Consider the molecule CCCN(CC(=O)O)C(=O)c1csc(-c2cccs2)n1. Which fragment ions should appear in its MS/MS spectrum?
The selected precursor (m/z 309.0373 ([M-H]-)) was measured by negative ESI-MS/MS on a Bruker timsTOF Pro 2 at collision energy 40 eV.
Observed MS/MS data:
s > 30 %: [156.048]
m 5–30 %: [82.996 [C4H3S-] 127.009 149.072]
w ≤ 5 %: [83.968 84.976 111.985 [C4H2NOS-] 114.002 [C4H4NOS-] 126.968 247.972 [C10H4N2O2S2-]]
